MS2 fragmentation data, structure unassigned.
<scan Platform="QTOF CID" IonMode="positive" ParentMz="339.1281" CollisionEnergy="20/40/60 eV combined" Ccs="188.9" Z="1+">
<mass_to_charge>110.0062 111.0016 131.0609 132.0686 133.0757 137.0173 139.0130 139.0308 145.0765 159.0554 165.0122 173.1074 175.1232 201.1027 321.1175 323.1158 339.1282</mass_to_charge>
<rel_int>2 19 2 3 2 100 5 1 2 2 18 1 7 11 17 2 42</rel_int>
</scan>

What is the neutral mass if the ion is [M+H]+? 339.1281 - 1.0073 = 338.1208 Da.
Of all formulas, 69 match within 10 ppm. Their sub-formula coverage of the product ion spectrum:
C15H19FN4O2S -1.3 ppm, 87%
C18H18N4OS +2.0 ppm, 95%
C16H23N2O2PS -2.8 ppm, 87%
Looks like C18H18N4OS is the answer: fragments fit, +2.0 ppm, RDBE 12.
Annotated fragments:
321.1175 C18H17N4S+, loss of water (H2O)
201.1027 C12H13N2O+, loss of C6H6N2S
175.1232 C11H15N2+, loss of C7H4N2OS
165.0122 C7H5N2OS+, loss of C11H14N2
137.0173 C6H5N2S+, loss of C12H14N2O
Pretty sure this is CCCn1ccc2cc(NC(=O)Cc3cn4ccsc4n3)ccc21 - formula checks out as C18H18N4OS.
